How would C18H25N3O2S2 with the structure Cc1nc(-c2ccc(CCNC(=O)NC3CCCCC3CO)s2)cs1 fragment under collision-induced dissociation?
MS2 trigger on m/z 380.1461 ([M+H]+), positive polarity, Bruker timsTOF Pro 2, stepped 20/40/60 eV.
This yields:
strong, >30%: 95.086	130.123	208.025	225.052 | medium, 5-30%: 123.027	134.019	166.999	196.026	251.032	362.136	380.147 | weak, <5%: 67.055	93.070	195.018
Collision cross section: 186.1
